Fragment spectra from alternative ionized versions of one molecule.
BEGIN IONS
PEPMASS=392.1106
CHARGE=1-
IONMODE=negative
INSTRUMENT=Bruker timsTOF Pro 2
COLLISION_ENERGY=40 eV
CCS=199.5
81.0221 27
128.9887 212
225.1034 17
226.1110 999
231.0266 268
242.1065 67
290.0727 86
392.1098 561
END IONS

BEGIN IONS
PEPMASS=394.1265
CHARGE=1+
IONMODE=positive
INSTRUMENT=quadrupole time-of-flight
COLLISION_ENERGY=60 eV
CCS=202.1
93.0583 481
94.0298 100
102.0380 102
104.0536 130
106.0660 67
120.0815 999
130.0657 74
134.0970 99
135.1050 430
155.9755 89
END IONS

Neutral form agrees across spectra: 393.1179 from 392.1106 as [M-H]-; 393.1192 from 394.1265 as [M+H]+.
FORMULA: C18H23N3O3S2
FRAGMENTS: from the [M+H]+ precursor, 135.1050 C9H13N+; 120.0815 C8H10N+; 104.0536 C4H10NS+; 102.0380 C4H8NS+; 93.0583 C6H7N+
SMILES: CC(C)c1ccccc1NC(=O)c1cc(S(=O)(=O)N2CCSCC2)c[nH]1
